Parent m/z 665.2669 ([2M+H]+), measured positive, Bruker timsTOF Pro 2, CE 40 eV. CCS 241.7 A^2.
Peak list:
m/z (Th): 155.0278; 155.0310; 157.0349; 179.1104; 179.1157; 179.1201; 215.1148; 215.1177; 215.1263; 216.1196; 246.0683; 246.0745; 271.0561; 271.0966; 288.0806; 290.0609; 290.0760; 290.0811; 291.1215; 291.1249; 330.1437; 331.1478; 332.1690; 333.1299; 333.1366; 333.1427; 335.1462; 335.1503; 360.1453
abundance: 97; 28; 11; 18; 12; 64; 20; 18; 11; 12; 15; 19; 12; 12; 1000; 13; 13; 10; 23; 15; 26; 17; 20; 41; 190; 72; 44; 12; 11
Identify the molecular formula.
C16H20N4O2S
Which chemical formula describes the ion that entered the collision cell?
C32H41N8O4S2+
What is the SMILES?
CC(=O)Nc1nc(CNc2ccc(C(=O)N(C)C)c(C)c2)cs1
